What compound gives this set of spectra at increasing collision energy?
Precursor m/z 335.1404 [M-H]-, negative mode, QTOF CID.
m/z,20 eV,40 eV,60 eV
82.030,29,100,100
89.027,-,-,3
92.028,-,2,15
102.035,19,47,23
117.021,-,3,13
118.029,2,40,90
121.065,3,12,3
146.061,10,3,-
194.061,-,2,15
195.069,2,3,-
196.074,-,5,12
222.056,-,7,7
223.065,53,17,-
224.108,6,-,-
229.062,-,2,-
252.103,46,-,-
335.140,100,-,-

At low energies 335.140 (C20H19N2O3-) dominates the spectrum; 82.030 (C4H4NO-) does so at high energies.
- What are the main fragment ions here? 252.103 C16H14NO2-; 223.065 C14H9NO2-; 196.074 C13H10NO-; 194.061 C13H8NO-; 146.061 C9H8NO-; 121.065 C8H9O-; 102.035 C7H4N-; 92.028 C6H4O-
- Chemical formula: C20H20N2O3
- Write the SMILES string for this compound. c1cc(OCC)ccc1C(NC(=O)c1ocnc1C)c1ccccc1
